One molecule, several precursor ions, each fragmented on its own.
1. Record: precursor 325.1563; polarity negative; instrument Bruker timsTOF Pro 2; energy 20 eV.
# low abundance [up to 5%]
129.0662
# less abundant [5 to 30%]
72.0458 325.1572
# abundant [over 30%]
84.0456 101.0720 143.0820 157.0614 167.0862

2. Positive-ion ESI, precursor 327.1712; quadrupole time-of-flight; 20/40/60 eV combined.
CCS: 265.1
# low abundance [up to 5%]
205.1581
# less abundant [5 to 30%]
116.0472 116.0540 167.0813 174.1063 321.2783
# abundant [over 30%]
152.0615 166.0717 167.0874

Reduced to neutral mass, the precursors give 326.1636 from 325.1563 as [M-H]-, 326.1639 from 327.1712 as [M+H]+.
FORMULA: C19H22N2O3
FRAGMENTS: from the [M-H]- precursor, 167.0862 C13H11-; 157.0614 C6H9N2O3-; 143.0820 C6H11N2O2-; 101.0720 C4H9N2O-; 84.0456 C4H6NO-
SMILES: CNC(=O)CCNC(=O)COC(c1ccccc1)c1ccccc1
NAME: 3-[2-(diphenylmethoxy)acetamido]-N-methylpropanamide
